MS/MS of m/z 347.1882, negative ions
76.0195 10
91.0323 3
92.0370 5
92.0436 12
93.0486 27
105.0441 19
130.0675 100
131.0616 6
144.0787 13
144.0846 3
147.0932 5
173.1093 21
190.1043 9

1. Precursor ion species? [M-H]-
2. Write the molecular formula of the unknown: C21H24N4O
3. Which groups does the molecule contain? amide, benzene ring, pyridine, indole
4. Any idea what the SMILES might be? Cc1cccc2c(CCNC(=O)c3ccc(NCC4CC4)nc3)c[nH]c12
5. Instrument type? Bruker timsTOF Pro 2
6. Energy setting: 60 eV
7. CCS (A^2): 194.1
